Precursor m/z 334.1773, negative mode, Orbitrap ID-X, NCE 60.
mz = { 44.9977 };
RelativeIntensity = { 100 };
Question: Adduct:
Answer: [M+HCOO]-
Question: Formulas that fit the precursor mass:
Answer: C16H23N3O2 (+0.2 ppm), C11H24ClN7 (+3.2 ppm), C11H23F4N3O (+4.7 ppm); 5 CHNOPSFCl formulas within 5 ppm
Question: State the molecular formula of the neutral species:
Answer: C16H23N3O2
Question: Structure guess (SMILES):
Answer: COc1cc(CCNC(=O)C23CCCC2NCC3)ccn1
